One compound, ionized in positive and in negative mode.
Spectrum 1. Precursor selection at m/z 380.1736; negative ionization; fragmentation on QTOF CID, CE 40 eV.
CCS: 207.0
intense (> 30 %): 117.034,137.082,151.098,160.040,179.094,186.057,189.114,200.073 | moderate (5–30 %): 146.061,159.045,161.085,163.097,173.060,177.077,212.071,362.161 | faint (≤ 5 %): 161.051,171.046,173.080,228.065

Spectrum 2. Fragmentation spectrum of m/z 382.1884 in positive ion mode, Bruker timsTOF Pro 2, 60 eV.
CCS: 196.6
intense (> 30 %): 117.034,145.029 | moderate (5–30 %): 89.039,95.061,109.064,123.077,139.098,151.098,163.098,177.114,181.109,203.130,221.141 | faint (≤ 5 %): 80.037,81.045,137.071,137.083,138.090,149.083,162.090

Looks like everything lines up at 381.1809 from 380.1736 as [M-H]-, 381.1811 from 382.1884 as [M+H]+ neutral.
Best-fit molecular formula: C20H23N5O3
Interpreted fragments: from the [M-H]- precursor, 200.073 C12H10NO2-; 189.114 C10H13N4-; 179.094 C8H11N4O-; 160.040 C9H6NO2-; 117.034 C8H5O-
Give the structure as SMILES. n1cnc(N2CC(O)CC2CNC(=O)c2ccc3ccoc3c2)cc1N(C)C
